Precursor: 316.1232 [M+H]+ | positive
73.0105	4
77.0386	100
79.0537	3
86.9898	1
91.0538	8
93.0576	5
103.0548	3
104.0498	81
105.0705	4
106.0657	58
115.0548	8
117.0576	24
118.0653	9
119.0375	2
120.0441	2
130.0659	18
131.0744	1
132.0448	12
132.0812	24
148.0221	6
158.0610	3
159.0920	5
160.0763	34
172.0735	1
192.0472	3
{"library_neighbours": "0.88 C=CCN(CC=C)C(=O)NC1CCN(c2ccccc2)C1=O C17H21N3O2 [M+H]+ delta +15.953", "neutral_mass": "315.1154", "candidate_formulas": "C15H17N5OS (+1.7 ppm), C20H14FN3 (-4.0 ppm), C12H15F2N5O3 (+5.2 ppm), C11H19F2NO7 (+9.4 ppm), C13H27Cl2NOS (-9.9 ppm); 43 CHNOPSFCl formulas within 10 ppm", "formula": "C15H17N5OS", "fragments": "160.0763 C10H10NO+; 132.0812 C9H10N+; 106.0657 C7H8N+; 104.0498 C7H6N+; 77.0386 C6H5+", "diagnostic_ions": "77.0386 = phenyl", "smiles": "O=C1C(SCc2nnnn2C2CC2)CCN1c1ccccc1", "instrument": "Bruker timsTOF Pro 2", "collision_energy": "60 eV", "ccs": "173.1"}
